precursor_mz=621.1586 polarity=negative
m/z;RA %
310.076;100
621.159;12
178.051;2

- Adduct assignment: [2M-H]-
- Which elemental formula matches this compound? C14H17NO5S
- Assign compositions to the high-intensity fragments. 310.076 C14H16NO5S-
- Inferred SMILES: CC1(NC(=O)Cc2cccc(C(=O)O)c2)CCS(=O)(=O)C1
- Instrument: Bruker timsTOF Pro 2
- Which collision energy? 20 eV
- Collision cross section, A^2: 239.8
